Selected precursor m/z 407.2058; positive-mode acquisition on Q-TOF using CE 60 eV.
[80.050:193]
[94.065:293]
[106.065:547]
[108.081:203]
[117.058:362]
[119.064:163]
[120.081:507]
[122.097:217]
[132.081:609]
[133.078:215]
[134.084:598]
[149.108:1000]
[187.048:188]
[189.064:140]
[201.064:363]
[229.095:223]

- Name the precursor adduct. [M+H]+
- Monoisotopic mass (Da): 406.1980
- Give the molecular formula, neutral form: C21H25F3N4O
- For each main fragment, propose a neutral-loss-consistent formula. 229.095 C11H12F3N2+; 201.064 C9H8F3N2+; 149.108 C9H13N2+; 134.084 C8H10N2+; 132.081 C9H10N+; 120.081 C8H10N+; 106.065 C7H8N+; 94.065 C6H8N+
- Compound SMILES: CC1c2cccn2CCN1CC(=O)Nc1cc(C(F)(F)F)ccc1N1CCCC1
- What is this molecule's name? 2-{1-methyl-1H,2H,3H,4H-pyrrolo[1,2-a]pyrazin-2-yl}-N-[2-(pyrrolidin-1-yl)-5-(trifluoromethyl)phenyl]acetamide
